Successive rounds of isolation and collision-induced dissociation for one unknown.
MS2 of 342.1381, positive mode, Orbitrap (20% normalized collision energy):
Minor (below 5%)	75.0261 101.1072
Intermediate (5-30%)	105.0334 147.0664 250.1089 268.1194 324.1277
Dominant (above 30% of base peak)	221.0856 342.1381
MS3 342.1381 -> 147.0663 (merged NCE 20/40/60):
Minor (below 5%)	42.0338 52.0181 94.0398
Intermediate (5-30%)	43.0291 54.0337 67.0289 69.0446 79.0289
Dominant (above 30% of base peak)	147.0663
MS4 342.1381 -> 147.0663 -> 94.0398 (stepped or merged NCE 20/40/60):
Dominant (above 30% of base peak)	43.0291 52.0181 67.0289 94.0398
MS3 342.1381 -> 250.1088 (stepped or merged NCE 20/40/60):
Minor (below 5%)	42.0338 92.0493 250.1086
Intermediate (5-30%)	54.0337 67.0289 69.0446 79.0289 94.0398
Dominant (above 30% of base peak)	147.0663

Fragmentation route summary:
C17H20N5OS+ -(C10H13NOS)-> C7H7N4+ -(C3H3N)-> C4H4N3+
C17H20N5OS+ -(C3H8OS)-> C14H12N5+
{"adduct": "[M+H]+", "formula": "C17H19N5OS", "smiles": "CC(C)Sc1ccc2nnc(CCNC(=O)c3ccccc3)n2n1"}
